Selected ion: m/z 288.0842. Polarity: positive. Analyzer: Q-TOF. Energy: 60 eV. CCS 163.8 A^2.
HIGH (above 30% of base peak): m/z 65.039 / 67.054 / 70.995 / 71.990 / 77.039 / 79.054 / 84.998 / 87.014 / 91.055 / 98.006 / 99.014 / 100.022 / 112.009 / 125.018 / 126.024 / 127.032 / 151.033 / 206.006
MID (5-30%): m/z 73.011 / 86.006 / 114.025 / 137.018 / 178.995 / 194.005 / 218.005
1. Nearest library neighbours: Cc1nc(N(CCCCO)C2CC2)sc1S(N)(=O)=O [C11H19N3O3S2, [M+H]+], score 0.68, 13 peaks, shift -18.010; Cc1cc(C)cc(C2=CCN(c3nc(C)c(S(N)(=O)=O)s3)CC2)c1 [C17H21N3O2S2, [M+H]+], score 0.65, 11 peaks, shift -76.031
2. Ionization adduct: [M+H]+
3. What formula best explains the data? C11H17N3O2S2
4. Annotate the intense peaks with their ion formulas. 206.006 C5H8N3O2S2+, 125.018 C5H5N2S+, 77.039 C6H5+
5. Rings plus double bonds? 5
6. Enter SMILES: C=CC1CCCCN1c1nc(C)c(S(N)(=O)=O)s1
